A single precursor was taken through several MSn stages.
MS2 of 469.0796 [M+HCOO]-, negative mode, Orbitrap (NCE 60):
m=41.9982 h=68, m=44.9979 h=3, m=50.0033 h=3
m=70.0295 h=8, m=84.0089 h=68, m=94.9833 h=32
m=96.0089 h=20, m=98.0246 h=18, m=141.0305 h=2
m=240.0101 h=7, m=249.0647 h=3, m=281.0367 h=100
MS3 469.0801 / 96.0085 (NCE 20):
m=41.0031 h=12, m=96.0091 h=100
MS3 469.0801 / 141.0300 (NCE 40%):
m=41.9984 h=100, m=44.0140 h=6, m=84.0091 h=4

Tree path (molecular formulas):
C19H16F3N4O5S-, minus C15H14F3N3O3S gives C4H2NO2-
Question: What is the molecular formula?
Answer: C18H15F3N4O3S
Question: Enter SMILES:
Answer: Cc1nn(-c2cccc(C(F)(F)F)c2)c2sc(C(=O)NCC3CNC(=O)O3)cc12
